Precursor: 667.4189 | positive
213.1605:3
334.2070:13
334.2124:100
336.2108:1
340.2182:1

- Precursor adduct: [2M+H]+
- Calculate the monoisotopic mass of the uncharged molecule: 333.2052
- Which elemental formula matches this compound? C18H27N3O3
- Report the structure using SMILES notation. Cc1cc(C)c(C(=O)N2CCC(CC3OCCC3C(N)=O)CC2)[nH]1
- What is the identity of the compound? (2R,3R)-2-{[1-(3,5-dimethyl-1H-pyrrole-2-carbonyl)piperidin-4-yl]methyl}oxolane-3-carboxamide
- MS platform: Bruker timsTOF Pro 2
- Which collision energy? 20 eV
- Collision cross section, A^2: 254.5
